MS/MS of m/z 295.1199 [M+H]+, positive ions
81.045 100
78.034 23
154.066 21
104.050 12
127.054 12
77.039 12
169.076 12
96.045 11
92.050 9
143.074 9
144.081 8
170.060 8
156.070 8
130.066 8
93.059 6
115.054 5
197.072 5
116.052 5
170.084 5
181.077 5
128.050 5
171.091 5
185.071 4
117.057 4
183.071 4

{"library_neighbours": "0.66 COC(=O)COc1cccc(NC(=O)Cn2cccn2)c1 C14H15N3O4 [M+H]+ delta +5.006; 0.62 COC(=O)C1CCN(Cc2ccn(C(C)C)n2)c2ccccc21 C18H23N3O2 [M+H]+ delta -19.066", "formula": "C16H14N4O2", "fragments": "154.066 C11H8N+; 81.045 C4H5N2+; 78.034 C5H4N+", "smiles": "n1ccccc1Oc1cccc(NC(=O)Cn2cccn2)c1", "instrument": "Bruker timsTOF Pro 2", "collision_energy": "60 eV"}
